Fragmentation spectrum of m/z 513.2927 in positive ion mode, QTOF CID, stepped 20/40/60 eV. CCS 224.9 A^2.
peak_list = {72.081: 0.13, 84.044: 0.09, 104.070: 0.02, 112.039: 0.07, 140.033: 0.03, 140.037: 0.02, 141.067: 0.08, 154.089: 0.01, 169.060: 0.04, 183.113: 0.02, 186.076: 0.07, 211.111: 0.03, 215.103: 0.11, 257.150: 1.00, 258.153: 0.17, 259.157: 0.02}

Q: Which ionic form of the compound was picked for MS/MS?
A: [2M+H]+
Q: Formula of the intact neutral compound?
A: C12H20N2O4
Q: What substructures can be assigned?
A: ester, amide, lactam
Q: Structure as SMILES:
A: CCOC(=O)CNC(=O)C1CC(=O)N(C(C)C)C1
Q: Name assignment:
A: ethyl 2-{[5-oxo-1-(propan-2-yl)pyrrolidin-3-yl]formamido}acetate
